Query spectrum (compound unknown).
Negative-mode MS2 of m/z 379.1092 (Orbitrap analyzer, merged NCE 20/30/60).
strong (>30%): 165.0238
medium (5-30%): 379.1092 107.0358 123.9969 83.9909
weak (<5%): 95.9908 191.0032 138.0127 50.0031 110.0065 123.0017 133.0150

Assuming [M-H]-, what neutral mass results? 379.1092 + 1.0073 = 380.1165 Da.
Got 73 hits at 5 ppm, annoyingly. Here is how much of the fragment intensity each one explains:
C13H21FN4O6S -0.3 ppm, 100%
C17H16N8OS -0.8 ppm, 100%
C11H15F3N8O4 -0.9 ppm, 91%
C12H19F2N6O4P -2.3 ppm, 92%
Candidate C17H16N8OS preferred (-0.8 ppm, RDBE 14); candidates such as C13H21FN4O6S achieve the same coverage only with more heteroatom kinds.
Interpretation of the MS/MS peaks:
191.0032 C7H3N4OS-, loss of C10H12N4
165.0238 C6H5N4S-, loss of C11H10N4O
107.0358 C4H3N4-, loss of C13H12N4OS
83.9909 C3H2NS-, loss of C14H13N7O
Pieces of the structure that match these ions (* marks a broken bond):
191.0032 *C(=O)Nc1cn[nH]c1-c1nccs1
165.0238 *Nc1cn[nH]c1-c1nccs1
83.9909 *c1nccs1
Spectrum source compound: O=C(NCc1ccccc1Cn1cncn1)Nc1cn[nH]c1-c1nccs1, C17H16N8OS.
